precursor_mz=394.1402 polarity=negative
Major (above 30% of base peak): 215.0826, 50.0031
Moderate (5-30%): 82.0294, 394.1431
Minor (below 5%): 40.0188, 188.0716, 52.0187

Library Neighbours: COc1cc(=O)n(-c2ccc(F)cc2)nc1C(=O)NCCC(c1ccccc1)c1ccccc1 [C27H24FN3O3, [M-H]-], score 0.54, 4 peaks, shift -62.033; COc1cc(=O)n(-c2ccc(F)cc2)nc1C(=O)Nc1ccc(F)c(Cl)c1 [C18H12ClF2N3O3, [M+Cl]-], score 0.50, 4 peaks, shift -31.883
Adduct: [M-H]-
Candidate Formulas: C21H21N3O5 (-1.6 ppm), C10H23F2N5O9 (+2.8 ppm), C12H28F2N3O5PS (+4.9 ppm); 60 CHNOPSFCl formulas within 5 ppm
Formula: C21H21N3O5
Fragments: 215.0826 C12H11N2O2-
Smiles: c1cc(C)ccc1-n1nc(C(=O)Nc2cc(OC)cc(OC)c2)c(OC)cc1=O
Instrument: Orbitrap ID-X
Collision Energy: NCE 20/30/60 merged
